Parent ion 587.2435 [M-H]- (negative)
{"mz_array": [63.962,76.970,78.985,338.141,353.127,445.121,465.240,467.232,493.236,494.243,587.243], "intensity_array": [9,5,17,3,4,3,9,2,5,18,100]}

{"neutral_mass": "588.2530", "formula": "C28H37FN6O5S", "class": "Diazines / Pyrimidines and pyrimidine derivatives", "smiles": "COc1ncc(-c2nc(N3CCOCC3)nc3c(CN4CCC(C(C)(C)O)CC4)cc(F)cc23)cc1NS(C)(=O)=O", "name": "linperlisib", "instrument": "Orbitrap ID-X, MSn scans merged into one pseudo-MS2", "collision_energy": "merged NCE 20/40/60"}
